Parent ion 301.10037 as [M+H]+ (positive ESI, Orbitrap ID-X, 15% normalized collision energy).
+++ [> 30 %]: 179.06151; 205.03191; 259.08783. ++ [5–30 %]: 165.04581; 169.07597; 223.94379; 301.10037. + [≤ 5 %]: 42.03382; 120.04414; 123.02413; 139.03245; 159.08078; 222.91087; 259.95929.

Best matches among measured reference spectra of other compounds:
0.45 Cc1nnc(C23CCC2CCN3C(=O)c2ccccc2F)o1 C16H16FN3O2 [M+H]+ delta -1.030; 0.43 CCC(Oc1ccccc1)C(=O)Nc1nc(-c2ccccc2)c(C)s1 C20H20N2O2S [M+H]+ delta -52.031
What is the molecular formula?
C16H16N2O2S
Major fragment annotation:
205.03191 C11H9O2S+
In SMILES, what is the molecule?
Cc1ccc2cc(S(=O)(=O)n3nc(C)cc3C)ccc2c1
